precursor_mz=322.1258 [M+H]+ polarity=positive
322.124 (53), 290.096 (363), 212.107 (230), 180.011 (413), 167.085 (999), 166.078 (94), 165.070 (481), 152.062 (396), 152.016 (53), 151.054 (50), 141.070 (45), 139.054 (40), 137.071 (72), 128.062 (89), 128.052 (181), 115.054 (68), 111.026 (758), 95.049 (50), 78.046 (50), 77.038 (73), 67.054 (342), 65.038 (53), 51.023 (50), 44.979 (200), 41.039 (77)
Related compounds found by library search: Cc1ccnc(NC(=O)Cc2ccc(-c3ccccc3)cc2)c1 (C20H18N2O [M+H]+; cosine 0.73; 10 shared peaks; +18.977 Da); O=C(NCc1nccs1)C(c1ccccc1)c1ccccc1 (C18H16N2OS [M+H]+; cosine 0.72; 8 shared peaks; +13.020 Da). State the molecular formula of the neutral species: C20H19NOS. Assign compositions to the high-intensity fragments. 212.107 C14H14NO+; 167.085 C13H11+; 165.070 C13H9+; 152.062 C12H8+; 111.026 C6H7S+. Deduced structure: O=C(Cc1ccc(-c2ccccc2)cc1)NCCc1cccs1. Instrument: Orbitrap ID-X, MSn scans merged into one pseudo-MS2. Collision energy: NCE 20/30/40/60 merged.
